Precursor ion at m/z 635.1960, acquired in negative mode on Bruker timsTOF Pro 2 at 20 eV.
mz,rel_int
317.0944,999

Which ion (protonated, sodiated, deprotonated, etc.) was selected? [2M-H]-. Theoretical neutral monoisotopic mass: 318.1016. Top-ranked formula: C16H15FN2O4. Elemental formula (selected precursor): C32H29F2N4O8-.
